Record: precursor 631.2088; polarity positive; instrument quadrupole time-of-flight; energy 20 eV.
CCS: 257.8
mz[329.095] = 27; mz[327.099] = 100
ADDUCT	[2M+Na]+
NEUTRAL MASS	304.1091
FORMULA	C15H17ClN4O
